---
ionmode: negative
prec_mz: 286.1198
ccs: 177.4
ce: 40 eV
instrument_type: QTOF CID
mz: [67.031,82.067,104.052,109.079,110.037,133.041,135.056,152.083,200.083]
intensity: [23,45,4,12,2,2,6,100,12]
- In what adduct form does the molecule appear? [M-H]-
- Mass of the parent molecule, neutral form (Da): 287.1270
- Molecular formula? C15H17N3O3
- Candidate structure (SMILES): CCCn1nccc1C(=O)NCc1cccc(C(=O)O)c1
